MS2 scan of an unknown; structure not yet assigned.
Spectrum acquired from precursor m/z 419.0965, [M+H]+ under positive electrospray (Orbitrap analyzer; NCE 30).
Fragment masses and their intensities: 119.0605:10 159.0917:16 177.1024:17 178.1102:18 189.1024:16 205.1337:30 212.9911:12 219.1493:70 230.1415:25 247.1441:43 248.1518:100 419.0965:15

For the [M+H]+ case the neutral comes to 419.0965 - 1.0073 = 418.0892 Da.
Allowing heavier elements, C20H23BrN2O3 fits at 0.0 ppm (RDBE 10).
Candidate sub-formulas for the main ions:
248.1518 C14H20N2O2+, loss of C6H4BrO
247.1441 C14H19N2O2+, loss of C6H5BrO
230.1415 C14H18N2O+, loss of C6H6BrO2
219.1493 C13H19N2O+, loss of C7H5BrO2
205.1337 C12H17N2O+, loss of C8H7BrO2
178.1102 C10H14N2O+, loss of C10H10BrO2
177.1024 C10H13N2O+, loss of C10H11BrO2
Assigned: 2-(4-bromophenoxy)-2-methyl-N-(2-morpholin-4-ylphenyl)propanamide / C20H23BrN2O3 / CC(C)(Oc1ccc(Br)cc1)C(=O)Nc1ccccc1N1CCOCC1
